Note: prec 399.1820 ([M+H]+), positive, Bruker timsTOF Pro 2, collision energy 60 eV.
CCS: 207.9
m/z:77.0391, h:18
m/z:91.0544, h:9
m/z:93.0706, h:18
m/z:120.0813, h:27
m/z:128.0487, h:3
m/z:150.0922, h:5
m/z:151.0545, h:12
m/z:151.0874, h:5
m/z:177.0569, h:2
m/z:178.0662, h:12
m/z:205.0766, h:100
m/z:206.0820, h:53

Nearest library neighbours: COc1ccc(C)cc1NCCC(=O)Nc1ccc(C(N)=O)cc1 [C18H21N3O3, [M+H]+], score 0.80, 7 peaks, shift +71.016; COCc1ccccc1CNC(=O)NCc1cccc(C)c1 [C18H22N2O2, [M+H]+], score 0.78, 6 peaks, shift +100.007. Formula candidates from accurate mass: C16H24ClFN8O (+0.4 ppm), C15H24FN8O2P (+0.8 ppm), C24H22N4O2 (+1.1 ppm), C19H25F3N4S (-1.2 ppm), C24H27FO2S (+7.9 ppm); 104 CHNOPSFCl formulas within 10 ppm. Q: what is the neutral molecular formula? C24H22N4O2. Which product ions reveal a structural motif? 77.0391 = phenyl. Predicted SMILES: COc1c(C)cnc(CNC(=O)c2cc(-c3ccncc3)nc3ccccc23)c1C.
